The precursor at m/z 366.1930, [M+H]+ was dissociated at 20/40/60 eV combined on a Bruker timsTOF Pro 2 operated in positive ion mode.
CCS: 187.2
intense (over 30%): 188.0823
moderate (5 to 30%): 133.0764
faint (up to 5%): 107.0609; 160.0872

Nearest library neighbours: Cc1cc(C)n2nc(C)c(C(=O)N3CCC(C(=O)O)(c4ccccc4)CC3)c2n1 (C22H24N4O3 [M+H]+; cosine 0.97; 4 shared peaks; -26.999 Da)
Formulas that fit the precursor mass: C20H23N5O2 (+1.5 ppm), C16H31NO6S (-4.1 ppm), C12H27F4N5OS (-4.2 ppm), C10H26F3N7O2S (+10.0 ppm); 42 CHNOPSFCl formulas within 10 ppm
Molecular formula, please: C20H23N5O2
Any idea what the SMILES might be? Cc1cc(C)n2nc(C)c(C(=O)N3CCC(Oc4ccccn4)CC3)c2n1
